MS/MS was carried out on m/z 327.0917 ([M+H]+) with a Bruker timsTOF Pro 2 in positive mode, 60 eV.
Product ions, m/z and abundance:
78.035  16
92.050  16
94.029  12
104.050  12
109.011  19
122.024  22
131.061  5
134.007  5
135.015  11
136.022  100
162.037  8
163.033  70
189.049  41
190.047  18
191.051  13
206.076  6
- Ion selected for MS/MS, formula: C16H15N4O2S+
- Note: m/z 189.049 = C10H9N2S+
- Precursor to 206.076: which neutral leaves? C6H3NO2
- Formula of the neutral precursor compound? C16H14N4O2S
- Rings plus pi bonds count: 12
- Connectivity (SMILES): CC(NC(=O)c1ccncc1O)c1nc(-c2cccnc2)cs1
- Which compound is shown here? 3-hydroxy-N-{1-[4-(pyridin-3-yl)-1,3-thiazol-2-yl]ethyl}pyridine-4-carboxamide
